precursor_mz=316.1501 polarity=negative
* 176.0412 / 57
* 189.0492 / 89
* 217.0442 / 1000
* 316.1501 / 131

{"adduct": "[M-H]-", "formula": "C17H23N3OS", "fragments": "217.0442 C11H9N2OS-; 189.0492 C10H9N2S-; 176.0412 C9H8N2S-", "rdbe": "8", "smiles": "Cc1cc2nc(SCC(=O)N3CCCCCC3)[nH]c2cc1C", "instrument": "Orbitrap ID-X", "collision_energy": "30% (normalized)"}
